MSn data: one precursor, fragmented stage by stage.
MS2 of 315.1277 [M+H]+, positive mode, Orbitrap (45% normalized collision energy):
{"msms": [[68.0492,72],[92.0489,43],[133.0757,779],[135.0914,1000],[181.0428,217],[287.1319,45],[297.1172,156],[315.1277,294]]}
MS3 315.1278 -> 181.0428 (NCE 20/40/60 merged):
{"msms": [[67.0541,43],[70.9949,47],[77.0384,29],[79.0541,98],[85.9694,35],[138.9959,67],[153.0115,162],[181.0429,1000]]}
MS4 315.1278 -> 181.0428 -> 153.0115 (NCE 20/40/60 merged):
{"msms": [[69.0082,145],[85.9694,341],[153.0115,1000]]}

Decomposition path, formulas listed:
C16H19N4OS+ -(C8H10N2)-> C8H9N2OS+ -(C2H4)-> C6H5N2OS+
{"formula": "C16H18N4OS", "smiles": "Cc1cc(C(=O)Nc2nc3c(s2)CCCC3)nc(C2CC2)n1"}
